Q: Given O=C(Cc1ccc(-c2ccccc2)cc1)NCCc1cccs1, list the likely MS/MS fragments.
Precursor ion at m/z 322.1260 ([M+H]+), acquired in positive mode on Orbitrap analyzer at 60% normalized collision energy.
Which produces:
m/z: 111.0259, y: 100; m/z: 167.0854, y: 73;
m/z: 67.0539, y: 8; m/z: 95.0488, y: 6;
m/z: 44.9792, y: 3; m/z: 165.0700, y: 3;
m/z: 152.0618, y: 2
